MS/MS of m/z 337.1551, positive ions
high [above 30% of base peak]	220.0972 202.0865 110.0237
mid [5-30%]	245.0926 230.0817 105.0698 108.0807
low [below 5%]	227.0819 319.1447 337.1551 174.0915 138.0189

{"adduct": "[M+H]+", "formula": "C20H20N2O3", "smiles": "Cc1cccc(NC(=O)CN2C(=O)C3C4C=CC(C5CC45)C3C2=O)c1", "instrument": "Orbitrap ID-X", "collision_energy": "NCE 30%"}
